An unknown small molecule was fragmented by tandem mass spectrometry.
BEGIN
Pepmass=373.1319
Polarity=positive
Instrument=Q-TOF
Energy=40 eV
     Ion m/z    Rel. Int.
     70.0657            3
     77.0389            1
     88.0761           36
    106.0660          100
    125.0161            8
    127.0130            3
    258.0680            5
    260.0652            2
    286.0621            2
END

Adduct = [M+H]+
Formula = C20H21ClN2O3
Smiles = O=C(Cc1ccccc1Cl)Nc1ccc(CC(=O)N2CCOCC2)cc1
Name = 2-(2-chlorophenyl)-N-{4-[2-(morpholin-4-yl)-2-oxoethyl]phenyl}acetamide
